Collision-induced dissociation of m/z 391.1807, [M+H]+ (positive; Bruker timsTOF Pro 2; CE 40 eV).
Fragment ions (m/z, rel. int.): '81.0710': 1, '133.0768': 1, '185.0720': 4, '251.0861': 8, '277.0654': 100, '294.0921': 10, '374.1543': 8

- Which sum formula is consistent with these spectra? C19H26N4O3S
- Structure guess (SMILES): Cc1nc2cc(C(=O)NC3CCCCC3N)ccc2n1C1CCS(=O)(=O)C1
